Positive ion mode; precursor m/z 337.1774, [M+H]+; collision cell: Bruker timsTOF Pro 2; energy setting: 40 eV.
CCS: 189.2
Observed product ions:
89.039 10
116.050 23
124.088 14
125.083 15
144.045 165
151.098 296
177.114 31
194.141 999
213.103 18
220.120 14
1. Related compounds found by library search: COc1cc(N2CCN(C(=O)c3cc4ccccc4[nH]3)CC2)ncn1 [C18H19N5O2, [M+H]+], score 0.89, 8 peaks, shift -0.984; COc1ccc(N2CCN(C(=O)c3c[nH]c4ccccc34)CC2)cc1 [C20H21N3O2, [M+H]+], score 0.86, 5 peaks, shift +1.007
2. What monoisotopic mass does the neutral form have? 336.1699
3. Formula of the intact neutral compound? C18H20N6O
4. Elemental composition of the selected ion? C18H21N6O+
5. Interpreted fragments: 194.141 C9H16N5+; 177.114 C9H13N4+; 151.098 C7H11N4+; 144.045 C9H6NO+
6. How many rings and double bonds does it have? 12
7. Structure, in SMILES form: Cc1cc(N2CCN(C(=O)c3cc4ccccc4[nH]3)CC2)nc(N)n1
